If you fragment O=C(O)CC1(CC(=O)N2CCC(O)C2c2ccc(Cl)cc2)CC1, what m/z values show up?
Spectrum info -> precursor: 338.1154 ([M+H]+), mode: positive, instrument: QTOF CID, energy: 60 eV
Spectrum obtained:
strong (>30%): 125.0157
medium (5-30%): 67.0543 69.0701 70.0653 89.0391 95.0493 103.0550 111.0006 123.0441 127.0552 128.0624 138.9951
weak (<5%): 65.0386 91.0551 112.0755 116.0636 122.0613 139.0297
CCS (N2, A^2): 175.8
